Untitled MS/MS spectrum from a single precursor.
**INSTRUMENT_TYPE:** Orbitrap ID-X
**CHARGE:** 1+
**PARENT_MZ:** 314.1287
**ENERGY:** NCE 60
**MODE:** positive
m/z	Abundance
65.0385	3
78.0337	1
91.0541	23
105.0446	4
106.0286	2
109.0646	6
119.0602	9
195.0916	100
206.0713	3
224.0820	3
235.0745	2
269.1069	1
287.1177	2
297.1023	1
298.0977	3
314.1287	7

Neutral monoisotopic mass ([M+H]+): 314.1287 - 1.0073 = 313.1214 Da
Considering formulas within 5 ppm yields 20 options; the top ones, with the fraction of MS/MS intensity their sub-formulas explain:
C20H15N3O -0.3 ppm, 100%
C10H13F2N9O +1.0 ppm, 100%
C12H19N5O3S +1.8 ppm, 99%
Tie-break: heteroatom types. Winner C20H15N3O (-0.3 ppm, RDBE 15); runner-up C10H13F2N9O needs more element kinds.
Identify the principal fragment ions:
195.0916 C13H11N2+, loss of C7H5NO
119.0602 C7H7N2+, loss of C13H9NO
91.0541 C7H7+, loss of C13H9N3O
For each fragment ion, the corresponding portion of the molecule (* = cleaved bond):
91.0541 *c1ccc(C)cc1
We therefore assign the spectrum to Cc1ccc(-n2c(-c3cccnc3)nc3ccccc3c2=O)cc1, a compound of formula C20H15N3O.
